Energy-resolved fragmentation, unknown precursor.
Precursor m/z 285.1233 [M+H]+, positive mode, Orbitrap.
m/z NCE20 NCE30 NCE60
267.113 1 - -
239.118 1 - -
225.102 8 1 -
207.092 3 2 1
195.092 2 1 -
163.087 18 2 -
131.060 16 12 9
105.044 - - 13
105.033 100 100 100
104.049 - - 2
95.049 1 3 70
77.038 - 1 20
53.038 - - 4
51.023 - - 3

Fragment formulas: 163.087 C9H11N2O+; 131.060 C8H7N2+; 105.044 C6H5N2+; 105.033 C7H5O+; 77.038 C6H5+. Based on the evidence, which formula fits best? C16H16N2O3. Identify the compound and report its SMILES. COCC(=O)Nc1ccccc1NC(=O)c1ccccc1.
